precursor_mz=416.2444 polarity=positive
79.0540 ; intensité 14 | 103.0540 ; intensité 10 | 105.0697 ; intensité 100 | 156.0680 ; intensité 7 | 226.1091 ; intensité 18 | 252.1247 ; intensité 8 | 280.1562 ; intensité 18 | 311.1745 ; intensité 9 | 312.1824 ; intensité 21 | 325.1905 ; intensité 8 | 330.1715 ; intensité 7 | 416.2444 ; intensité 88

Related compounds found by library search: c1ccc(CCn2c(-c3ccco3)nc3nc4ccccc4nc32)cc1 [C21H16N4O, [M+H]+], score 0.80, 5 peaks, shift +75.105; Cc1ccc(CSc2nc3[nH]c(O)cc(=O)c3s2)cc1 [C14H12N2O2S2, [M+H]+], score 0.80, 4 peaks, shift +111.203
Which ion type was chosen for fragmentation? [M+H]+
Which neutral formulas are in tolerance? C25H29N5O (-0.2 ppm), C14H32ClF2N9O (-3.7 ppm), C16H37N3O7S (+4.6 ppm); 30 CHNOPSFCl formulas within 5 ppm
MolecularFormula: C25H29N5O
Top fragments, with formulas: 312.1824 C17H22N5O+, 280.1562 C16H18N5+, 226.1091 C12H12N5+, 105.0697 C8H9+, 79.0540 C6H7+
Structural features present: methoxy, benzene ring, indole, pyrrolidine
Output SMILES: COCC1CCN(c2nnc(-c3cn(C)c4ccccc34)n2CCc2ccccc2)C1
Which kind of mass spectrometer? Orbitrap ID-X
CE: NCE 20/45/60 merged
